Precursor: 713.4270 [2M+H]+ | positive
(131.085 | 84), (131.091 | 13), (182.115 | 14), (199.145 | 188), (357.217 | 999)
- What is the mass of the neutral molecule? 356.2100
- What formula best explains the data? C21H28N2O3
- Main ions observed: 357.217 C21H29N2O3+; 199.145 C10H19N2O2+; 131.085 C10H11+
- Identify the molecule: (2R,3S)-2-{1-[2-(2,3-dihydro-1H-inden-5-yl)acetyl]piperidin-4-yl}oxolane-3-carboxamide
- Annotation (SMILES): NC(=O)C1CCOC1C1CCN(C(=O)Cc2ccc3c(c2)CCC3)CC1
- Which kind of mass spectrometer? Bruker timsTOF Pro 2
- Energy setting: stepped 20/40/60 eV
- CCS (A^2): 270.3
